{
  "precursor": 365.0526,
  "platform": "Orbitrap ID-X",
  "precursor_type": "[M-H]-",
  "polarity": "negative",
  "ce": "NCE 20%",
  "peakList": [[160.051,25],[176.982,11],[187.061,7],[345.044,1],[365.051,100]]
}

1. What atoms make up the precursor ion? C15H11F2N4O3S-
2. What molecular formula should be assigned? C15H12F2N4O3S
3. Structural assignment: O=c1c2c(nc3cc[nH]n13)CCN(S(=O)(=O)c1cc(F)cc(F)c1)C2
